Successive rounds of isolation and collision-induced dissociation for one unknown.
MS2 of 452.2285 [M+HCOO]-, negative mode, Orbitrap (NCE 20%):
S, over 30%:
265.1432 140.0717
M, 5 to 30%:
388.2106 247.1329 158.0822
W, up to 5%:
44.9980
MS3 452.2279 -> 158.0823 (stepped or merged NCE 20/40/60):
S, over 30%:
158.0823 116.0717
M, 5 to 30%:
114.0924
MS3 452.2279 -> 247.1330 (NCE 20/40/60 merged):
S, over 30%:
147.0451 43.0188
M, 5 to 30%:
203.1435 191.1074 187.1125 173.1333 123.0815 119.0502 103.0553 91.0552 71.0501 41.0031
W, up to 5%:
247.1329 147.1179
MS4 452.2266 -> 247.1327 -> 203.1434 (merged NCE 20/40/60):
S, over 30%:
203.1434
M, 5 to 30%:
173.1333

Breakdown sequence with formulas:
C23H34NO8- -(C16H22O5)-> C7H12NO3-
C23H34NO8- -(C8H15NO5)-> C15H19O3- -(CO2)-> C14H19O-
Identify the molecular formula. C22H33NO6. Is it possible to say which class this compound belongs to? Organoheterocyclic compounds / Naphthofurans. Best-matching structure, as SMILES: CC(=O)NC(C(=O)OC1CCC(C)(C)C2CC=C3C(=O)OCC3(O)C12C)C(C)C. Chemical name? Berkedrimane B. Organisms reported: Penicillium solitum.
